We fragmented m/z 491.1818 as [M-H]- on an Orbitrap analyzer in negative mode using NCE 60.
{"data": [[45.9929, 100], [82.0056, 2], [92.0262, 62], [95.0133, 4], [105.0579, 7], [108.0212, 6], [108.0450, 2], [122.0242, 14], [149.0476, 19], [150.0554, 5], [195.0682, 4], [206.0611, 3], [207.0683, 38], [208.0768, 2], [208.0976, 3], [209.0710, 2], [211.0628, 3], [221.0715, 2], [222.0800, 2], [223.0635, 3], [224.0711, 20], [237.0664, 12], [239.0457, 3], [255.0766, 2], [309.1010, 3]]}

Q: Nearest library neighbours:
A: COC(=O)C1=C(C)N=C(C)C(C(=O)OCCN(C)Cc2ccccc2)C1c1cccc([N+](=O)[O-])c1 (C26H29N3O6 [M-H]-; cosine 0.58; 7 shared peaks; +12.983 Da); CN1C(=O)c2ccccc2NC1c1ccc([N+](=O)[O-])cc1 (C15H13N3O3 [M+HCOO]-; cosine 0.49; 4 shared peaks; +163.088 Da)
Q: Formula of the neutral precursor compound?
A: C27H28N2O7
Q: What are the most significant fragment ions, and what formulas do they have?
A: 207.0683 C14H9NO-; 92.0262 C6H4O-; 45.9929 NO2-
Q: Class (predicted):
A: Pyridines and derivatives / Hydropyridines
Q: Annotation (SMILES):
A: COCCOC(=O)C1=C(C)NC(C)=C(C(=O)OCC=Cc2ccccc2)C1c1cccc([N+](=O)[O-])c1
Q: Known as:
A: cilnidipine
